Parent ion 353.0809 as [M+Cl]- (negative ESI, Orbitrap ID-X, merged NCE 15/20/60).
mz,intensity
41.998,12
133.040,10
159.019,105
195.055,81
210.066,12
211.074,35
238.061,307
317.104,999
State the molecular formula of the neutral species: C18H14N4O2. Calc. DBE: 14. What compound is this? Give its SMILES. O=C(Nc1ccccc1NC(=O)c1ccncc1)c1ccncc1.
